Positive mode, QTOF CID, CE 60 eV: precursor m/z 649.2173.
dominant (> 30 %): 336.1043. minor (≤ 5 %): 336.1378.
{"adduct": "[2M+Na]+", "formula": "C18H19NO2S", "precursor_ion": "C36H38N2NaO4S2+", "rdbe": "10"}
